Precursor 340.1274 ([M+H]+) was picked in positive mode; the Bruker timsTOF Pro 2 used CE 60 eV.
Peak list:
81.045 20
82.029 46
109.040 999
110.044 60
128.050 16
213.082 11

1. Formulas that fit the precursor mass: C11H19F6N3S (-0.8 ppm), C16H16F3N3O2 (+2.0 ppm), C12H18N7O3P (-2.2 ppm); 64 CHNOPSFCl formulas within 10 ppm
2. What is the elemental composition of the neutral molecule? C16H16F3N3O2
3. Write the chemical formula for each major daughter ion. 82.029 C4H4NO+
4. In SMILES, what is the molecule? Cn1cc(C(=O)N2CCOC(c3ccccc3C(F)(F)F)C2)cn1
